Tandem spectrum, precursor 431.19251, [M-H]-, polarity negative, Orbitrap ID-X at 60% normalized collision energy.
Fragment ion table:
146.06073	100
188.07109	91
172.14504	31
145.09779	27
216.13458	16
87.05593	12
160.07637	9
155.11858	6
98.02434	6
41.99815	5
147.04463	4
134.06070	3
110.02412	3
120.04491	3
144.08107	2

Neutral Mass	432.2009
Precursor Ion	C21H27N4O6-
Fragments	216.13458 C9H18N3O3-; 188.07109 C11H10NO2-; 172.14504 C8H18N3O-; 146.06073 C9H8NO-; 145.09779 C6H13N2O2-
Diagnostic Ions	41.99815 = cyanate
Formula	C21H28N4O6
Rdbe	10
Groups	carboxylic acid; amide; primary amine; aniline nitrogen; benzene ring
Name	D-Ala-Lys-AMCA
Smiles	Cc1c(CC(=O)NCCCCC(NC(=O)C(C)N)C(=O)O)c(=O)oc2cc(N)ccc12
